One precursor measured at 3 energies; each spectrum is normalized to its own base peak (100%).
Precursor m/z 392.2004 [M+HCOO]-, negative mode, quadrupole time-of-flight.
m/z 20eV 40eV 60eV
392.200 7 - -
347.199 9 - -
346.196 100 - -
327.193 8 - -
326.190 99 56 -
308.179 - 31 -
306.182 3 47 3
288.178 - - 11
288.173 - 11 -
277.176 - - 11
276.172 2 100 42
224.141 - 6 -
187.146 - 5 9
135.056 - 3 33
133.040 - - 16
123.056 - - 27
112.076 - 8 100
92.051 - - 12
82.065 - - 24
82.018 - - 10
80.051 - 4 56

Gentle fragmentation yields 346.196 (C16H26F2N3O3-) as the main ion, while stronger fragmentation makes 112.076 (C6H10NO-) the main ion.
FRAGMENTS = 346.196 C16H26F2N3O3-, 308.179 C13H24F2N3O3-, 306.182 C16H24N3O3-, 288.173 C13H23FN3O3-, 276.172 C15H22N3O2-, 135.056 C7H7N2O-, 123.056 C6H7N2O-, 112.076 C6H10NO-
FORMULA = C16H27F2N3O3
SMILES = O=C(CN1CC(F)(F)CC1CO)NCCCN1CCCCCC1=O
